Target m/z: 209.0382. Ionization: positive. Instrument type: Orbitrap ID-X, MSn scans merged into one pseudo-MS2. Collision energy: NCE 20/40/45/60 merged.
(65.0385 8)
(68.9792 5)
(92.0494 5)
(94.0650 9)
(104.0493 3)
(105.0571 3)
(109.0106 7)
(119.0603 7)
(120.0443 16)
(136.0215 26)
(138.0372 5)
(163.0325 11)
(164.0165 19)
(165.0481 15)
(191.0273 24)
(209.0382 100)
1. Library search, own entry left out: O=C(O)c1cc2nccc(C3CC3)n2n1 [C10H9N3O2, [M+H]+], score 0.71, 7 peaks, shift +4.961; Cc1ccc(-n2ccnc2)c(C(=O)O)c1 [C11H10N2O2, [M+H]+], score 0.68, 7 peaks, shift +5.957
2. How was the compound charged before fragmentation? [M+H]+
3. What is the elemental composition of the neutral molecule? C9H8N2O2S
4. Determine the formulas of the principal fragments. 191.0273 C9H7N2OS+, 165.0481 C8H9N2S+, 163.0325 C8H7N2S+
5. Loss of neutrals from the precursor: H2O (water) to 191.0273, CO2 (carbon dioxide) to 165.0481, CH2O2 (formic acid (or H2O + CO)) to 163.0325
6. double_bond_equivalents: 7
7. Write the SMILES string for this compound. Cc1ncsc1-c1c[nH]cc1C(=O)O
